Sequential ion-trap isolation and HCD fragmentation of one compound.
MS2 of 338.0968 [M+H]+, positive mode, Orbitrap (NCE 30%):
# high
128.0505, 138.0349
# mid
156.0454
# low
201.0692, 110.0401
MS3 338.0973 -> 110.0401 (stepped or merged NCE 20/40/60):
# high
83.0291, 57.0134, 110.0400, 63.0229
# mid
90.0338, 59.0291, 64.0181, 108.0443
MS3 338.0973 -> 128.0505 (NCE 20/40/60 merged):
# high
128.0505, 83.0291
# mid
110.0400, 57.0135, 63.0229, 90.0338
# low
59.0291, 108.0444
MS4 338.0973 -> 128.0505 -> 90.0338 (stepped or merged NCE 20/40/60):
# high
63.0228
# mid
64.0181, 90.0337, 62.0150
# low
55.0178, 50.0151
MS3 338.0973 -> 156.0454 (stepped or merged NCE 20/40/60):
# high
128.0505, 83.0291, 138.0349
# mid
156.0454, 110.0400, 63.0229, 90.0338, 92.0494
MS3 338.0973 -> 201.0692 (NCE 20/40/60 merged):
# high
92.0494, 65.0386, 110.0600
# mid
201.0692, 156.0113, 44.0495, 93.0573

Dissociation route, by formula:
C15H17FN3O3S+ -(C9H12N2O3S)-> C6H5FN+
C15H17FN3O3S+ -(C7H4FNO)-> C8H13N2O2S+
FORMULA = C15H16FN3O3S
SMILES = CN(C)S(=O)(=O)c1cccc(NC(=O)Cc2ccc(F)cn2)c1
